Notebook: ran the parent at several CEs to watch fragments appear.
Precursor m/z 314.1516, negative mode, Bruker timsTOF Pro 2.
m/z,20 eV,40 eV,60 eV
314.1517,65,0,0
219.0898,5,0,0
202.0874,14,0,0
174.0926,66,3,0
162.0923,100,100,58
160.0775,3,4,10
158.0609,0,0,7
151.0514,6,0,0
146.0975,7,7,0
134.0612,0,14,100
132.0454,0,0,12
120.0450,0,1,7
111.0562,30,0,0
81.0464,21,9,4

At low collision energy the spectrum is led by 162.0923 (C10H12NO-); at high energy, 134.0612 (C8H8NO-) takes over.
{"adduct": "[M-H]-", "fragments": "202.0874 C12H12NO2-; 174.0926 C11H12NO-; 162.0923 C10H12NO-; 134.0612 C8H8NO-; 132.0454 C8H6NO-; 111.0562 C5H7N2O-; 81.0464 C4H5N2-", "formula": "C17H21N3O3", "smiles": "CC1CCN(C(=O)COCc2ccnn2C)c2c(O)cccc21"}
